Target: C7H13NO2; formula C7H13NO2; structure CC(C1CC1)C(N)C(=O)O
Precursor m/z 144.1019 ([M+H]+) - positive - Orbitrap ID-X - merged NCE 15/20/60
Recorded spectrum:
over 30%	74.023 [C2H4NO2+] 98.096 [C6H12N+]
5 to 30%	41.038 [C3H5+] 42.034 [C2H4N+] 53.038 [C4H5+] 79.054 [C6H7+] 81.070 [C6H9+] 109.065 [C7H9O+] 127.075 [C7H11O2+] 144.102 [C7H14NO2+]
up to 5%	55.054 [C4H7+] 56.049 [C3H6N+] 71.085 [C5H11+] 82.065 [C5H8N+] 83.073 [C5H9N+] 100.112 [C6H14N+]
